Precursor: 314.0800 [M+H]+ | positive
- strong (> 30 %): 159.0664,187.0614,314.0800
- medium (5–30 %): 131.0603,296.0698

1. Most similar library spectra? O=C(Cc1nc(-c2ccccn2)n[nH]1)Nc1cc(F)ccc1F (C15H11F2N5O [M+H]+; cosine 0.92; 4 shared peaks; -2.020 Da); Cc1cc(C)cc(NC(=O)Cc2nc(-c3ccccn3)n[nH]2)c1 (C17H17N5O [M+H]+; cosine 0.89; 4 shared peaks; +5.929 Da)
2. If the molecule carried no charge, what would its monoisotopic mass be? 313.0730
3. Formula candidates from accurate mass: C15H12ClN5O (-1.0 ppm), C9H17Cl2F4N3 (-2.7 ppm), C12H13ClFN5O2 (-4.7 ppm); 30 CHNOPSFCl formulas within 5 ppm
4. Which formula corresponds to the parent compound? C15H12ClN5O
5. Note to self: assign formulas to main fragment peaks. 296.0698 C15H11ClN5+, 187.0614 C9H7N4O+, 159.0664 C8H7N4+
6. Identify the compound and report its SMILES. O=C(Cc1nc(-c2ccccn2)n[nH]1)Nc1ccc(Cl)cc1
7. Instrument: Orbitrap ID-X
8. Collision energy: 20% (normalized)
